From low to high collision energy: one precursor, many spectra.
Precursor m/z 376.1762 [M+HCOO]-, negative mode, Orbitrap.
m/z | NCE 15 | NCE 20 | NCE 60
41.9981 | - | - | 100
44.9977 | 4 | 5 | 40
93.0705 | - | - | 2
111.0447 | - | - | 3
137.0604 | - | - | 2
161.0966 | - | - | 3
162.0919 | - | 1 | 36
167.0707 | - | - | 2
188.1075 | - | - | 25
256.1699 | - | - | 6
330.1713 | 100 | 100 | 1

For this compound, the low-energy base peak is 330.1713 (C19H24NO4-) and the high-energy base peak is 41.9981 (CNO-).
Q: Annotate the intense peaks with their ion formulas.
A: 330.1713 C19H24NO4-, 188.1075 C12H14NO-, 162.0919 C10H12NO-, 44.9977 CHO2-, 41.9981 CNO-
Q: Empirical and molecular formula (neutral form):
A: C19H25NO4
Q: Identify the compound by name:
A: 8-[2-(propan-2-yl)benzamido]-5-oxaspiro[3.5]nonane-2-carboxylic acid
Q: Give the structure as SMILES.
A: CC(C)c1ccccc1C(=O)NC1CCOC2(C1)CC(C(=O)O)C2
